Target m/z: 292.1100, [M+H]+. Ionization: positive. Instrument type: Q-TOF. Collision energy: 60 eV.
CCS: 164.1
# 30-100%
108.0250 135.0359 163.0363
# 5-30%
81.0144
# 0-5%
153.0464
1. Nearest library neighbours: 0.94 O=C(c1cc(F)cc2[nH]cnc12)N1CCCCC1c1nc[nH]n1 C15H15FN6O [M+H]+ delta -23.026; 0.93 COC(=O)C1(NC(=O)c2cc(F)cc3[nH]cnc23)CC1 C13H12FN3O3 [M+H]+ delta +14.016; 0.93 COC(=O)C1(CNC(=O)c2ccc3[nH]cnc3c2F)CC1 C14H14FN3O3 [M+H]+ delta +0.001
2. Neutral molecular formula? C14H14FN3O3
3. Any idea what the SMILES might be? O=C(O)C1CCCN(C(=O)c2cc(F)cc3[nH]cnc23)C1
